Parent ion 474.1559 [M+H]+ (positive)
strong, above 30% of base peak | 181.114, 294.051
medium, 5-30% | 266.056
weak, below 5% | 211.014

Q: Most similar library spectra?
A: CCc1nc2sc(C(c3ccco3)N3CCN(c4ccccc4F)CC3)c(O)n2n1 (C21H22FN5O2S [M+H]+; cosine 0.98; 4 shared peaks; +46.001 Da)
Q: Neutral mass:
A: 473.1497
Q: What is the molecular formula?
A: C23H22F3N5OS
Q: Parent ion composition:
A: C23H23F3N5OS+
Q: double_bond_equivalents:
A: 14
Q: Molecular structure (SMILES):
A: CCc1nc2sc(C(c3ccc(F)c(F)c3)N3CCN(c4ccc(F)cc4)CC3)c(O)n2n1
Q: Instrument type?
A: Orbitrap ID-X
Q: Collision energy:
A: 30% (normalized)
